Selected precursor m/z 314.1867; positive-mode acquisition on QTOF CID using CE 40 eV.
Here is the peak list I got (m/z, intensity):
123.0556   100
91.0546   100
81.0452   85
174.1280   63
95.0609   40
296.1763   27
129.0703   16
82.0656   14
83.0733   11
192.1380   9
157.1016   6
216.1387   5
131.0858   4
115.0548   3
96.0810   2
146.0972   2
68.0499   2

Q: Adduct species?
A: [M+H]+
Q: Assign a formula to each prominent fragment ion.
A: 174.1280 C12H16N+; 123.0556 C6H7N2O+; 95.0609 C5H7N2+; 91.0546 C7H7+; 81.0452 C4H5N2+
Q: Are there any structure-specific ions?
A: 91.0546 = benzyl/tropylium
Q: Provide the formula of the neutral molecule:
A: C18H23N3O2
Q: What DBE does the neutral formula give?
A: 9
Q: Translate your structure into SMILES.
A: O=C(CCc1c[nH]cn1)N1CCCC1(CO)Cc1ccccc1
